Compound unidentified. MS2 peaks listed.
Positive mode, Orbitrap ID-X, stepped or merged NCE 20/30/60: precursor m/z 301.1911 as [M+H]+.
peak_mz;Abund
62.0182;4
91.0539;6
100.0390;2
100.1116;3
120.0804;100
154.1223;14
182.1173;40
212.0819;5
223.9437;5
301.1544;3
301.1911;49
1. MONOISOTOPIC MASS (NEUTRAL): 300.1838
2. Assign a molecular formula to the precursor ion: C18H25N2O2+
3. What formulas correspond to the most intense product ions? 182.1173 C10H16NO2+, 154.1223 C9H16NO+, 120.0804 C8H10N+, 100.1116 C6H14N+, 91.0539 C7H7+
4. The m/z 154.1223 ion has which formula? C9H16NO+
5. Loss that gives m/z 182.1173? C8H9N
6. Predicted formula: C18H24N2O2
7. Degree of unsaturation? 8
8. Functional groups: amide; lactam; benzene ring
9. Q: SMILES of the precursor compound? C1(=O)CC(C(=O)N2CCCCCC2)CN1c1ccccc1C
10. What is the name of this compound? 4-(azepan-1-ylcarbonyl)-1-(2-methylphenyl)pyrrolidin-2-one
